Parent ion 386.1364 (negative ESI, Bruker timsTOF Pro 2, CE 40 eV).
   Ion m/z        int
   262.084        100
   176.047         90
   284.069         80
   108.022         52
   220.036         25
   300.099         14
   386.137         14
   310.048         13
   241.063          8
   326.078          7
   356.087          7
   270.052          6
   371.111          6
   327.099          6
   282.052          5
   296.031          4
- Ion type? [M-H]-
- Based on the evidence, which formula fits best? C19H21N3O6
- What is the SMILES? COc1cc(C2C(C(=O)OC(C)C)=C(C)Nc3[nH]c(=O)[nH]c(=O)c32)ccc1O
